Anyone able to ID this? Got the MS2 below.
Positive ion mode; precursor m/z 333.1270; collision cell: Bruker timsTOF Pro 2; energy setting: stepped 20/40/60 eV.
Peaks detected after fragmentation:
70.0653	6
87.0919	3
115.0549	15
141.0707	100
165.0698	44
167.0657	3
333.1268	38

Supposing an [M+H]+ ion, M works out to 333.1270 - 1.0073 = 332.1197 Da.
Formula: C17H20N2O3S, +0.8 ppm, RDBE 9 (one of 71 candidates at 10 ppm).
Fragment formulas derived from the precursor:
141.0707 C11H9+, loss of C6H12N2O3S
70.0653 C4H8N+, loss of C13H13NO3S; pyrrolinium (proline/pyrrolidine immonium)
We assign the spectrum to N-{1-[2-(naphthalen-1-yl)acetyl]pyrrolidin-3-yl}methanesulfonamide, formula C17H20N2O3S, SMILES CS(=O)(=O)NC1CCN(C(=O)Cc2cccc3ccccc23)C1.
